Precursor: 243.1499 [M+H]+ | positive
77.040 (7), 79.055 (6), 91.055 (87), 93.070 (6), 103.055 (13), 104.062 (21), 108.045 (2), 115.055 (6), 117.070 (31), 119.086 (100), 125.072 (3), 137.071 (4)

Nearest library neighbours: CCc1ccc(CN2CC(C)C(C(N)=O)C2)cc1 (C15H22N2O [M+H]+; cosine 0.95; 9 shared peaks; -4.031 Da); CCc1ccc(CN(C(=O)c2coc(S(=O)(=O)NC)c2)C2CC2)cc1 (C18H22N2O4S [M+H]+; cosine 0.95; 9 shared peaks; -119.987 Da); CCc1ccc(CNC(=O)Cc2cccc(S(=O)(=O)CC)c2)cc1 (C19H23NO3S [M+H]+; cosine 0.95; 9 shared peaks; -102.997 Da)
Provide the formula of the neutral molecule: C15H18N2O
Interpreted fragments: 119.086 C9H11+; 117.070 C9H9+; 91.055 C7H7+
Structurally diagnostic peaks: 91.055 = benzyl/tropylium; 77.040 = phenyl
Proposed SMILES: CCc1ccc(CNc2ccc(CO)cn2)cc1
What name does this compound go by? (6-{[(4-ethylphenyl)methyl]amino}pyridin-3-yl)methanol
MS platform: Bruker timsTOF Pro 2
CE: 40 eV
CCS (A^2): 159.5
